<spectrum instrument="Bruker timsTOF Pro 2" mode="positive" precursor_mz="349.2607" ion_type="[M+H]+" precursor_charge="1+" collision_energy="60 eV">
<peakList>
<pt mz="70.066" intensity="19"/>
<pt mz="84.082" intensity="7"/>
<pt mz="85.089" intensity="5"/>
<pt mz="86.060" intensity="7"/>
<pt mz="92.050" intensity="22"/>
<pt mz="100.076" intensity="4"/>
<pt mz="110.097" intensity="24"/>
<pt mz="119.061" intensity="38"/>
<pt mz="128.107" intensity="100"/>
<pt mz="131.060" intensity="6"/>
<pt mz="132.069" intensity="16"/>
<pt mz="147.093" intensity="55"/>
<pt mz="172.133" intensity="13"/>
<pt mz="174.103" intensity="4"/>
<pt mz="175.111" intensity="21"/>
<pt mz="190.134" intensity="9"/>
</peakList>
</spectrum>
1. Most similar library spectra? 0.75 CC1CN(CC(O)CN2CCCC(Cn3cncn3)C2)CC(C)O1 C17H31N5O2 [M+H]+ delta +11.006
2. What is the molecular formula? C19H32N4O2
3. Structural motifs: alcohol, tertiary amine, pyridine, piperazine, morpholine
4. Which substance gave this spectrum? 1-[(2R,6S)-2,6-dimethylmorpholin-4-yl]-3-[4-(4-methylpyridin-3-yl)piperazin-1-yl]propan-2-ol
5. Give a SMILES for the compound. Cc1ccncc1N1CCN(CC(O)CN2CC(C)OC(C)C2)CC1
